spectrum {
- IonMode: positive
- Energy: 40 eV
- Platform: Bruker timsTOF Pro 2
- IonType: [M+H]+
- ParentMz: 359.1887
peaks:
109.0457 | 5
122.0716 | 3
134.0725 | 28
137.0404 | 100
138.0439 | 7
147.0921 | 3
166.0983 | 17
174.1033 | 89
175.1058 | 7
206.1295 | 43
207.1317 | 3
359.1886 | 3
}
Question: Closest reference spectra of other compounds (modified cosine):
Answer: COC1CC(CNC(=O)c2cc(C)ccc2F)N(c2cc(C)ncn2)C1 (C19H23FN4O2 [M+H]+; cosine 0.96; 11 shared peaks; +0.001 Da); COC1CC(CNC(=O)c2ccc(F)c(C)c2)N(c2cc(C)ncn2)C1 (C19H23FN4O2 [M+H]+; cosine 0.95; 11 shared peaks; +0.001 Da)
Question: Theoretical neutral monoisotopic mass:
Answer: 358.1805
Question: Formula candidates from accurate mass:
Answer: C21H27ClN2O (+0.6 ppm), C19H23FN4O2 (+2.6 ppm), C14H21F3N8 (-7.5 ppm), C10H27ClN8O4 (-8.3 ppm), C17H31N2O2PS (-8.3 ppm); 59 CHNOPSFCl formulas within 10 ppm
Question: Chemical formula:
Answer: C19H23FN4O2
Question: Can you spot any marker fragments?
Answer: 109.0457 = fluorobenzyl
Question: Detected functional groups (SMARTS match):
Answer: amide, methoxy, benzene ring, pyrrolidine, pyrimidine, aryl fluoride
Question: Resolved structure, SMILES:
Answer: COC1CC(CNC(=O)c2cccc(C)c2F)N(c2cc(C)ncn2)C1
